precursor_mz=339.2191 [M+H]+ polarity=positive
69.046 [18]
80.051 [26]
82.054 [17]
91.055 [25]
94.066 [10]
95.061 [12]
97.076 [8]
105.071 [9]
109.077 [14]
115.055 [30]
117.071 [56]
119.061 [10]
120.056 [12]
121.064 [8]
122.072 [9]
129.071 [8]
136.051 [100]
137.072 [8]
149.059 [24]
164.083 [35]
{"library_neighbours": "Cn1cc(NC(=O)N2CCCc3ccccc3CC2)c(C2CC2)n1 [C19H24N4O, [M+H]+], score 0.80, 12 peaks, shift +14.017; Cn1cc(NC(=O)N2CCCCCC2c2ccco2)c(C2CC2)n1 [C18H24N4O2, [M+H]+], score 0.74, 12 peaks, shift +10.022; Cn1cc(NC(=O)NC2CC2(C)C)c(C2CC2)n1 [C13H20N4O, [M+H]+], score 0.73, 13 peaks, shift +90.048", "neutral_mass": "338.2107", "candidate_formulas": "C19H31ClN2O (-2.0 ppm), C20H26N4O (+3.4 ppm), C18H36Cl2O (-7.4 ppm); 24 CHNOPSFCl formulas within 10 ppm", "formula": "C20H26N4O", "precursor_ion": "C20H27N4O+", "diagnostic_ions": "91.055 = benzyl/tropylium", "smiles": "Cn1cc(NC(=O)NCC2CCc3ccccc3CC2)c(C2CC2)n1", "instrument": "Bruker timsTOF Pro 2", "collision_energy": "60 eV", "ccs": "195.4"}
